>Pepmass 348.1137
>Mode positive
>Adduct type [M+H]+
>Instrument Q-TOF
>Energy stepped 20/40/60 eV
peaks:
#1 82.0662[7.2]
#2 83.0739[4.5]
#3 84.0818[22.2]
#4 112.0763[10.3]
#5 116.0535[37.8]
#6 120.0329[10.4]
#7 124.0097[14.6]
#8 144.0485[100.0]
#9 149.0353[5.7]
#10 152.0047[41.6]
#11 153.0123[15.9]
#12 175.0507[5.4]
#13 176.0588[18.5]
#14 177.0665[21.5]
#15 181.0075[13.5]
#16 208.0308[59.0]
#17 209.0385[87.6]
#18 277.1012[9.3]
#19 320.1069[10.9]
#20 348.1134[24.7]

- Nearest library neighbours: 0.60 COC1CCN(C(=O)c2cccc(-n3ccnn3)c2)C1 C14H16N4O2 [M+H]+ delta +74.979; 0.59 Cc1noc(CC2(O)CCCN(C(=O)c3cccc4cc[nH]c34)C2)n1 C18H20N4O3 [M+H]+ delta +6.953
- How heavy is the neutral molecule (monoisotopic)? 347.1052
- Determine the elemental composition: C15H17N5O3S
- Which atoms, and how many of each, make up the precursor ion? C15H18N5O3S+
- Exercise: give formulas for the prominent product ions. 152.0047 C4H2N5S+; 144.0485 C6H10NOS+; 116.0535 C5H10NS+; 112.0763 C6H10NO+; 84.0818 C5H10N+; 83.0739 C5H9N+; 82.0662 C5H8N+
- Functional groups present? lactam; thioether; benzene ring
- Which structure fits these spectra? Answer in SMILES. O=C1NCCCCC1Sc1nnnn1-c1ccc2c(c1)OCCO2
- So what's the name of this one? 3-{[1-(2,3-dihydro-1,4-benzodioxin-6-yl)-1H-1,2,3,4-tetrazol-5-yl]sulfanyl}azepan-2-one
